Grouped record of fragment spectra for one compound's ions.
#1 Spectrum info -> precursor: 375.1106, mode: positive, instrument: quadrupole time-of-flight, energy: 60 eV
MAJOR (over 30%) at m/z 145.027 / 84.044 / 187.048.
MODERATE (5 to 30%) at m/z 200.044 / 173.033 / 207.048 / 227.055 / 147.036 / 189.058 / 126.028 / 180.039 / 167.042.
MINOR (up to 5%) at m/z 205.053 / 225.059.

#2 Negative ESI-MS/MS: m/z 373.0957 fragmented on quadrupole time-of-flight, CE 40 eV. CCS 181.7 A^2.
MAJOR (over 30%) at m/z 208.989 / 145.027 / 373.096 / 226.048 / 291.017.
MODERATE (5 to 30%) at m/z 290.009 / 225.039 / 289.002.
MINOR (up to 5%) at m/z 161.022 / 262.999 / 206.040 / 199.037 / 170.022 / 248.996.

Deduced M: 374.1033 from 375.1106 as [M+H]+; 374.1030 from 373.0957 as [M-H]-.
- Top-ranked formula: C15H17F3N4O2S
- Main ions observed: from the [M-H]- precursor, 291.017 C9H6F3N4O2S-, 289.002 C9H4F3N4O2S-, 208.989 C7H4F3O2S-, 145.027 C7H4F3-
- Suggested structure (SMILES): O=S(=O)(Nc1ncn(C2CCCCC2)n1)c1cccc(C(F)(F)F)c1
